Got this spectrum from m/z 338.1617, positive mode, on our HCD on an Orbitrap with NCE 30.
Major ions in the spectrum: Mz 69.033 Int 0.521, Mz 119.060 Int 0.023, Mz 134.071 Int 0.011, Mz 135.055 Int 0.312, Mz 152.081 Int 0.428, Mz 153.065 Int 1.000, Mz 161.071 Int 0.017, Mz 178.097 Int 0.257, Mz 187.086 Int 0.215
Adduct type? [M+H]+. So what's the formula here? C18H19N5O2. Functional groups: amide; benzene ring; pyrazole. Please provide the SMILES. CC(Cc1nc(-c2ccccc2)no1)NC(=O)c1n[nH]c2c1CCC2.
